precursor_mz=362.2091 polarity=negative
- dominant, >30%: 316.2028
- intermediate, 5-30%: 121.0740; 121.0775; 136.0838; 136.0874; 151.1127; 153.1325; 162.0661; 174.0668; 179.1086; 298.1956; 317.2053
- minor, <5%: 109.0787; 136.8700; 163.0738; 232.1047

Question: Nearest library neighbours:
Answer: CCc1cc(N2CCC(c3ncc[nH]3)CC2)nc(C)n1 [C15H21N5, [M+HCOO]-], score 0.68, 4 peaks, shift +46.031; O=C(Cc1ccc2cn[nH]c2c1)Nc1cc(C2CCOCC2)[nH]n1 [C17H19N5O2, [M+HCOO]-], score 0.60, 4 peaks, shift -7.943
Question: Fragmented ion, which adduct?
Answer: [M+HCOO]-
Question: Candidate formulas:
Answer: C18H27N3O2 (+1.8 ppm), C16H32NO3P (-3.4 ppm), C17H32ClNO2 (-4.0 ppm), C13H28ClN7 (+4.5 ppm), C16H26F3N3 (+9.5 ppm); 12 CHNOPSFCl formulas within 10 ppm
Question: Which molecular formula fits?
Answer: C18H27N3O2
Question: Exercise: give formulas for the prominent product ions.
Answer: 316.2028 C18H26N3O2-, 179.1086 C11H15O2-, 174.0668 C9H8N3O-, 162.0661 C8H8N3O-, 151.1127 C10H15O-, 136.0874 C7H10N3-, 121.0775 C7H9N2-
Question: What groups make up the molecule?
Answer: amide; alcohol; pyrimidine
Question: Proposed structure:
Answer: Cc1cc(CNC(=O)C2CC(O)(C3CCCCC3)C2)nc(C)n1
Question: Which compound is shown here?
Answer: 3-cyclohexyl-N-[(2,6-dimethylpyrimidin-4-yl)methyl]-3-hydroxycyclobutane-1-carboxamide
Question: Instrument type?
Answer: Bruker timsTOF Pro 2
Question: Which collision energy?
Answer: 40 eV
Question: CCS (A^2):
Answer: 196.9
